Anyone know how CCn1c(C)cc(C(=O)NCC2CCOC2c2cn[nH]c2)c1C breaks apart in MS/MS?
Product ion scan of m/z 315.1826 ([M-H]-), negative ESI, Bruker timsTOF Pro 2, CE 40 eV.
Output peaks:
>30%:
137.073 [C7H9N2O-], 107.060 [C6H7N2-], 119.061 [C7H7N2-]
5-30%:
106.053 [C6H6N2-], 134.047 [C7H6N2O-], 79.029 [C4H3N2-], 119.070, 149.073 [C8H9N2O-], 121.077 [C7H9N2-], 131.059
<5%:
138.068 [C6H8N3O-]
